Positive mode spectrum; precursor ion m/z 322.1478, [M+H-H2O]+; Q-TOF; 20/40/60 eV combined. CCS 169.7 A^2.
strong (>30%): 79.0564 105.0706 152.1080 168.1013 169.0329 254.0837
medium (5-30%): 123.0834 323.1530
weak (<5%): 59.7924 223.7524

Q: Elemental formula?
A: C17H25NO4S
Q: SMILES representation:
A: c1(S(=O)(=O)N2CCOCC2C2CCCC2O)ccc(C)cc1C
Q: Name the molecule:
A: 2-[4-(2,4-dimethylbenzenesulfonyl)morpholin-3-yl]cyclopentan-1-ol
